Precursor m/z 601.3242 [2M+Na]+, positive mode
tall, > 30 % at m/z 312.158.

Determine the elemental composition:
C17H23NO3
Peak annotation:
312.158 C17H23NNaO3+
Instrument:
Bruker timsTOF Pro 2
Which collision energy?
20 eV
CCS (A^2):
257.0
